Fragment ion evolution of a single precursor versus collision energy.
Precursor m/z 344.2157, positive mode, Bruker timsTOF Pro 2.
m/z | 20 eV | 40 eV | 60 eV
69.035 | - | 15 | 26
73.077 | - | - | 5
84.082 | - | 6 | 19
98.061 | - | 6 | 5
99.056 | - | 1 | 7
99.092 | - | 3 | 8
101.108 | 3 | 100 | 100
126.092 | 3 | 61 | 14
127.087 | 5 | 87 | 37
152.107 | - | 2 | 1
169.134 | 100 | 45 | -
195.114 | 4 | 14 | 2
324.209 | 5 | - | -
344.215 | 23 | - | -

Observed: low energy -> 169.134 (C9H17N2O+) base peak; high energy -> 101.108 (C5H13N2+) base peak.
{"adduct": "[M+H]+", "fragments": "195.114 C10H15N2O2+; 169.134 C9H17N2O+; 127.087 C6H11N2O+; 126.092 C7H12NO+; 101.108 C5H13N2+; 84.082 C5H10N+; 69.035 C4H5O+", "formula": "C17H27F2N3O2", "smiles": "C1CCN(C(=O)C2CC2)CCN1C(=O)NCC1CCC(F)(F)CC1"}
